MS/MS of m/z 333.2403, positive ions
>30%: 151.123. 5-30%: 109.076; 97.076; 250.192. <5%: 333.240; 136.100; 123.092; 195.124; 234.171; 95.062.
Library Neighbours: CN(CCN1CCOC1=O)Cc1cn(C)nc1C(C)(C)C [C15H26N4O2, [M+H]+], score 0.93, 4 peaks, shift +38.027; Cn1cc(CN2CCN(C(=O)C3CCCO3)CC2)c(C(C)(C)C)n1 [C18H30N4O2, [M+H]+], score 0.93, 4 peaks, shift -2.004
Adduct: [M+H]+
Neutral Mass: 332.2325
Candidate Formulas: C17H28N6O (+1.7 ppm), C17H36N2S2 (+3.1 ppm), C22H30F2 (+4.4 ppm), C14H32N6OS (-8.4 ppm); 15 CHNOPSFCl formulas within 10 ppm
Formula: C17H28N6O
Smiles: COC1CC(c2nncn2C)N(Cc2cn(C)nc2C(C)(C)C)C1
Instrument: Bruker timsTOF Pro 2
Collision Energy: stepped 20/40/60 eV
Ccs: 260.5
